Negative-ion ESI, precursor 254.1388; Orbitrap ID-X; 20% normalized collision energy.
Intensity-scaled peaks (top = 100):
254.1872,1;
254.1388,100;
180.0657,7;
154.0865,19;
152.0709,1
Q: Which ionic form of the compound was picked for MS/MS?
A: [M-H]-
Q: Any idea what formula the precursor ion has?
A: C13H20NO4-
Q: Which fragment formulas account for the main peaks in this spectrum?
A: 180.0657 C9H10NO3-; 154.0865 C8H12NO2-
Q: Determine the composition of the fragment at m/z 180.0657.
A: C9H10NO3-
Q: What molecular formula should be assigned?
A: C13H21NO4
Q: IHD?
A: 4
Q: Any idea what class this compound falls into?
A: Carboxylic acids and derivatives
Q: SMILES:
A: CC(C)(C)OC(=O)N1C(C(=O)O)CC2CCCC21
